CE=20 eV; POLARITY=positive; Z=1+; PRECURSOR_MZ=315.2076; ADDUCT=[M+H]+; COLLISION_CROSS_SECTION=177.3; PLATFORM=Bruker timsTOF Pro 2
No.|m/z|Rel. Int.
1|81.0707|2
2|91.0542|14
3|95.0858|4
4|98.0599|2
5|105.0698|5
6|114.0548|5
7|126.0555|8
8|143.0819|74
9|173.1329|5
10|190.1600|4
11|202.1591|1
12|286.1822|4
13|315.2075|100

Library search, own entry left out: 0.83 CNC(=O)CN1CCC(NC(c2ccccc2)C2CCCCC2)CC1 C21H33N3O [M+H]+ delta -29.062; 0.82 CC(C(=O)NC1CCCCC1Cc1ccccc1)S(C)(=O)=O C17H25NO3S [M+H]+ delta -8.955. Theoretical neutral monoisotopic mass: 314.1994. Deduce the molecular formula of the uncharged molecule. C19H26N2O2. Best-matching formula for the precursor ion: C19H27N2O2+. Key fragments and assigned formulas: 286.1822 C18H24NO2+; 173.1329 C13H17+; 143.0819 C6H11N2O2+; 126.0555 C6H8NO2+; 114.0548 C5H8NO2+; 105.0698 C8H9+; 95.0858 C7H11+; 91.0542 C7H7+. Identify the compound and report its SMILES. O=C1CCC(C(=O)NC2CCCCC2Cc2ccccc2)CN1.
